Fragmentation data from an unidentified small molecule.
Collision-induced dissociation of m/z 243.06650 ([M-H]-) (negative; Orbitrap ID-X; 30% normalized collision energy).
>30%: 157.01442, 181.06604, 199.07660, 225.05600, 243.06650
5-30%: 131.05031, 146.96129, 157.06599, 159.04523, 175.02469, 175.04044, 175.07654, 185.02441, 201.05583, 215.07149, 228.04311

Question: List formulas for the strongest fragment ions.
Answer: 225.05600 C14H9O3-, 199.07660 C13H11O2-, 181.06604 C13H9O-
Question: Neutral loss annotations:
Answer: H2O (water) to 225.05600
Question: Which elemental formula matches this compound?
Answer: C14H12O4
Question: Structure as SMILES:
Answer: Oc1cc(O)cc(C=Cc2c(O)cccc2O)c1
Question: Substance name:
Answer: Gnetol
